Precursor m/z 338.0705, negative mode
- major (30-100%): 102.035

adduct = [M-H]-
formula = C18H14ClN3O2
smiles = c1ccc(C2C(=O)NCCN2C(=O)c2ccc(C#N)cc2)c(Cl)c1
instrument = Bruker timsTOF Pro 2
collision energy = 60 eV
ccs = 169.5
